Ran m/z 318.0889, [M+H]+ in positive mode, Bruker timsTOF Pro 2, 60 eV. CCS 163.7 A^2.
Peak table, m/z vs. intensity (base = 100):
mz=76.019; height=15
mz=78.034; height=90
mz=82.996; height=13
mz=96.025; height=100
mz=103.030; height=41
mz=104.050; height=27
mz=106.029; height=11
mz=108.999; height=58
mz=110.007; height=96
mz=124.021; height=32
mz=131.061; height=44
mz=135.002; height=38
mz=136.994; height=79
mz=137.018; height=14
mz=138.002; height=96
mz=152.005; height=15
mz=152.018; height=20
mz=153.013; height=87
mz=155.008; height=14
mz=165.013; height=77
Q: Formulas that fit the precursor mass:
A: C15H18ClF2NS (-0.1 ppm), C13H14F3N3OS (+2.1 ppm), C13H9F2N7O (-6.4 ppm), C15H15ClF3NO (+6.9 ppm); 61 CHNOPSFCl formulas within 10 ppm
Q: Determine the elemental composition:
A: C13H14F3N3OS
Q: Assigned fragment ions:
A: 138.002 C6H4NOS+, 106.029 C6H4NO+, 78.034 C5H4N+, 76.019 C5H2N+
Q: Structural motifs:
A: amide; nitrile; thioether; pyridine; trifluoromethyl
Q: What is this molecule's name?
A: N-(2-cyano-2-methylethyl)-N-ethyl-2-[(trifluoromethyl)sulfanyl]pyridine-3-carboxamide
Q: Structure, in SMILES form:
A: CCN(CC(C)C#N)C(=O)c1cccnc1SC(F)(F)F
